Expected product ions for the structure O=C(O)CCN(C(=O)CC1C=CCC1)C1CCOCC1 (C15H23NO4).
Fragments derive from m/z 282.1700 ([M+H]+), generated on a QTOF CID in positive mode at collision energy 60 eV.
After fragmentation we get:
strong (>30%): 81.071 [C6H9+] 67.054 [C5H7+]
medium (5-30%): 93.070 [C7H9+] 79.054 [C6H7+] 77.038 [C6H5+] 70.065 [C4H8N+] 65.039 [C5H5+]
weak (<5%): 72.044 [C3H6NO+]
Collision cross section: 164.6
